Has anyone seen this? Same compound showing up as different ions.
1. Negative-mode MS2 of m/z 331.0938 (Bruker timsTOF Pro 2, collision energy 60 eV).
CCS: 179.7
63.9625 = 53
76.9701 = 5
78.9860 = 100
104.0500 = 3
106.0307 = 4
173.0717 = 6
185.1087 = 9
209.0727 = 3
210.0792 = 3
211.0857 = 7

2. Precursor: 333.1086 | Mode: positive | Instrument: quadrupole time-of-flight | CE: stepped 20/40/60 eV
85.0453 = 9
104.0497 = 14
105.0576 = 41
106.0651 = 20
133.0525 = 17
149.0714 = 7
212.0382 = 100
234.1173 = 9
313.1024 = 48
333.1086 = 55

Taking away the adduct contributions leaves 332.1011 from 331.0938 as [M-H]-; 332.1013 from 333.1086 as [M+H]+.
FORMULA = C14H18F2N2O3S
FRAGMENTS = from the [M+H]+ precursor, 313.1024 C14H18FN2O3S+; 212.0382 C9H10NO3S+; 133.0525 C8H7NO+; 106.0651 C7H8N+; 105.0576 C7H7N+
SMILES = Cc1ccc(C(=O)NCC2CC(F)(F)C2)cc1NS(C)(=O)=O
